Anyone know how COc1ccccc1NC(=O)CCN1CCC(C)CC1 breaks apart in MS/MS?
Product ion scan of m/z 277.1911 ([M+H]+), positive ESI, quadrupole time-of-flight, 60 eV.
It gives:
[69.0702,21] C5H9+|[70.0651,49] C4H8N+|[82.0647,2] C5H8N+|[97.0888,3] C6H11N+|[110.0968,2] C7H12N+|[112.1124,100] C7H14N+
Collision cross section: 172.2
